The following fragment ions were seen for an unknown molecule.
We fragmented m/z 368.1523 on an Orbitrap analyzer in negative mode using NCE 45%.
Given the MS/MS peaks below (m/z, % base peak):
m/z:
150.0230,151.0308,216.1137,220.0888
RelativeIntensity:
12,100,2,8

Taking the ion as [M-H]-, the neutral mass is 368.1523 + 1.0073 = 369.1596 Da.
Formula: C19H20FN5O2, -1.4 ppm, RDBE 12 (one of 31 candidates at 5 ppm).
The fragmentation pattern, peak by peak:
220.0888 C11H11FN3O-, loss of C8H8N2O
151.0308 C7H4FN2O-, loss of C12H15N3O
Substructure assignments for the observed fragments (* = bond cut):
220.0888 *N1CCC(Nc2nc3c(F)cccc3o2)C1
151.0308 *Nc1nc2c(F)cccc2o1
This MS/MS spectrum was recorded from O=C(c1n[nH]c2c1CCCC2)N1CCC(Nc2nc3c(F)cccc3o2)C1, which has the formula C19H20FN5O2.
